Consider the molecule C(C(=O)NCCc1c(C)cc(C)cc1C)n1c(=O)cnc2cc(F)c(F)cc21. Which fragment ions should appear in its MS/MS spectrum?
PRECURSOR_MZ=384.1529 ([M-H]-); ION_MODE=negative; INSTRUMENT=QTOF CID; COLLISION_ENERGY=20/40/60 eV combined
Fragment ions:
strong (>30%): 167.0428 195.0374
medium (5-30%): 113.0212 384.1530
weak (<5%): 138.0158 140.0319 153.0278 165.0273 166.0342 181.0216
CCS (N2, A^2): 186.7
